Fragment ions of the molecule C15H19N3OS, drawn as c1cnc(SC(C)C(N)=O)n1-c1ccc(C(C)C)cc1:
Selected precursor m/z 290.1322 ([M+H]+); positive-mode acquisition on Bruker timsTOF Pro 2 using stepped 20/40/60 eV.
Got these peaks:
273.106 (100) 245.111 (75) 290.132 (51) 203.064 (23) 217.080 (14) 105.070 (12)
171.093 (11) 118.065 (10)
Ion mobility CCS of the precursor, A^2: 170.0
